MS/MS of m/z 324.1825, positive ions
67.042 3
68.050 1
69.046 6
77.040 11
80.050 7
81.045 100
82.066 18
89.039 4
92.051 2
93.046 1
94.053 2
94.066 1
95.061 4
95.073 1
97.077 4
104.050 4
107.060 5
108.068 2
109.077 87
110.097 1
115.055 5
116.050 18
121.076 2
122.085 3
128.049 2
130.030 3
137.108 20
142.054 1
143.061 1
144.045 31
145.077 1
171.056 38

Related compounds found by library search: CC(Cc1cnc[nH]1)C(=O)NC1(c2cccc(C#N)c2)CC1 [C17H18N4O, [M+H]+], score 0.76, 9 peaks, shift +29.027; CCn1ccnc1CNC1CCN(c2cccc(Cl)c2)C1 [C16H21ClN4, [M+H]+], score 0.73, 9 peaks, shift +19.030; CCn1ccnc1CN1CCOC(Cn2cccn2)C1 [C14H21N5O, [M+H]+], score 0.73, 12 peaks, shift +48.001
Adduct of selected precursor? [M+H]+
Give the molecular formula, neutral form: C18H21N5O
Give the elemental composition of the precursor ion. C18H22N5O+
MS2 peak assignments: 171.056 C10H7N2O+, 137.108 C8H13N2+, 109.077 C6H9N2+, 81.045 C4H5N2+, 77.040 C6H5+
How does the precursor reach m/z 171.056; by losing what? C8H15N3
What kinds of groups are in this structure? amide; benzene ring; pyrazole
Give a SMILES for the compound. CCC(NC(=O)c1c[nH]nc1-c1ccccc1)c1cnn(CC)c1
Instrument: Bruker timsTOF Pro 2
Energy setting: 60 eV
CCS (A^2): 184.3
